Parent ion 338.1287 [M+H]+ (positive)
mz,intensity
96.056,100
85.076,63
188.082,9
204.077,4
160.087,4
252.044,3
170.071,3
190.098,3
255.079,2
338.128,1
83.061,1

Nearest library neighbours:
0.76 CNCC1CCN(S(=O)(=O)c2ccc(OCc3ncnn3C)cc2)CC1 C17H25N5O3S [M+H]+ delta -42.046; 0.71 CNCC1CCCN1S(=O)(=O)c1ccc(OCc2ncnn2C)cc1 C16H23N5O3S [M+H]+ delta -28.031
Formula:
C14H19N5O3S
Assign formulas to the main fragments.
252.044 C10H10N3O3S+, 188.082 C10H10N3O+, 160.087 C9H10N3+, 96.056 C4H6N3+, 85.076 C4H9N2+
Molecular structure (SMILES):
Cn1ncnc1COc1ccc(S(=O)(=O)N2CCNCC2)cc1
Instrument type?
Bruker timsTOF Pro 2
Energy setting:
40 eV
Collision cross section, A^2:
176.1
